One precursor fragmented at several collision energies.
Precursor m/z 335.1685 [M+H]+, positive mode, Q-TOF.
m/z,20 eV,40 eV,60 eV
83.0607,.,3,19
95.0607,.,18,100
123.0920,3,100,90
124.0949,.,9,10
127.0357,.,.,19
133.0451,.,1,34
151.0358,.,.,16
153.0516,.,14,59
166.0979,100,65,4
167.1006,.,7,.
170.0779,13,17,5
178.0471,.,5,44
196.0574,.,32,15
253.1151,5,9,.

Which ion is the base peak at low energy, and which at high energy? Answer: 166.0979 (C8H12N3O+) and 95.0607 (C5H7N2+), respectively.
Provide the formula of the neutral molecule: C17H20F2N4O
Output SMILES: Cc1cnn(CCCNC(=O)N2CCc3c(F)cc(F)cc3C2)c1
